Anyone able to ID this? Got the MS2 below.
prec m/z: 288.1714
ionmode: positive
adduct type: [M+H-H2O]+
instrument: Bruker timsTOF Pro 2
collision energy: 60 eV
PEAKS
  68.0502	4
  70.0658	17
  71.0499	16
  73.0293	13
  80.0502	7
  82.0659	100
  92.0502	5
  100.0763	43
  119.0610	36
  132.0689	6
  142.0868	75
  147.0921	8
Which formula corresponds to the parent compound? C16H23N3O3
Proposed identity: 1-[4-(2-methoxyacetyl)piperazin-1-yl]-2-methyl-2-(pyridin-2-yl)propan-1-one
Assigned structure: COCC(=O)N1CCN(C(=O)C(C)(C)c2ccccn2)CC1
